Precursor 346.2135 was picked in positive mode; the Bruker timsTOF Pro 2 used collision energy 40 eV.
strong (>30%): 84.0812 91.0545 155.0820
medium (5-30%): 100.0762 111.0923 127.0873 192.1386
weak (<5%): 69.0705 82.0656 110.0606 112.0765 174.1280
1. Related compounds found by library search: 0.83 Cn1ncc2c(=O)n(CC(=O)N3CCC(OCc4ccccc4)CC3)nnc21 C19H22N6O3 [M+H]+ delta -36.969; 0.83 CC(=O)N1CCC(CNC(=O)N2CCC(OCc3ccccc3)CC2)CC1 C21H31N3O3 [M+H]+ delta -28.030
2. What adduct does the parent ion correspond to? [M+H]+
3. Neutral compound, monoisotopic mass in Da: 345.2052
4. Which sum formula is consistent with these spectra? C19H27N3O3
5. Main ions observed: 155.0820 C7H11N2O2+, 91.0545 C7H7+, 84.0812 C5H10N+
6. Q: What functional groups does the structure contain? lactam, urea, benzene ring, piperidine
7. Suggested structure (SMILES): c1cccc(COC2CCN(C(=O)NC3CCCCNC3=O)CC2)c1
